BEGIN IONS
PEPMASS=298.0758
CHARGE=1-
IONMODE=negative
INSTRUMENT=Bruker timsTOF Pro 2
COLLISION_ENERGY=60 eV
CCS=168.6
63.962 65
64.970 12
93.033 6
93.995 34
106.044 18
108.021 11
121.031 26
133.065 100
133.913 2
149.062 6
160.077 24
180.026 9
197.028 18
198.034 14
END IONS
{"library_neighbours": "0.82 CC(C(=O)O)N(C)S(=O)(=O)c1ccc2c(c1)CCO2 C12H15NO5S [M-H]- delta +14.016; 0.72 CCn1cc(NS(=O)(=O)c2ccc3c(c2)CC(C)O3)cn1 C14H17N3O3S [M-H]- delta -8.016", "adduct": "[M-H]-", "neutral_mass": "299.0827", "formula": "C13H17NO5S", "smiles": "CC1Cc2cc(S(=O)(=O)N(C)C(C)C(=O)O)ccc2O1"}
